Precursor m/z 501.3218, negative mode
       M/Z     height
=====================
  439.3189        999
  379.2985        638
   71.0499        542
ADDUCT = [M-H]-
CANDIDATE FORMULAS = C24H39FN10O (-0.3 ppm), C30H46O6 (-0.7 ppm), C28H51FO2S2 (-4.7 ppm); 51 CHNOPSFCl formulas within 5 ppm
FORMULA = C30H46O6
FRAGMENTS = 71.0499 C4H7O-
CLASS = Triterpenoids
NP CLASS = Terpenoids / Triterpenoids / Ursane and Taraxastane triterpenoids
SMILES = CC1CCC2(C(=O)O)CCC3(C)C(=CCC4C5(C)CCC(O)C(C)(C(=O)O)C5CCC43C)C2C1(C)O
NAME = Ilexgenin A
MAIN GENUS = Ilex
INSTRUMENT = Orbitrap ID-X
COLLISION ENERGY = NCE 60%
